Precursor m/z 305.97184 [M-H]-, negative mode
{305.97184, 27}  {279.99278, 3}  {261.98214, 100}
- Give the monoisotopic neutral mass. 306.9803
- Write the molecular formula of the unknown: C14H7Cl2NO3
- Which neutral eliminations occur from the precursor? CO2 (carbon dioxide) to 261.98214
- Chemotaxonomic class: Azoles / Oxazoles
- Identify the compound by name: Tafamidis
- SMILES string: O=C(O)c1ccc2nc(-c3cc(Cl)cc(Cl)c3)oc2c1
- Instrument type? Orbitrap ID-X
- Which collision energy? merged NCE 20/30/60
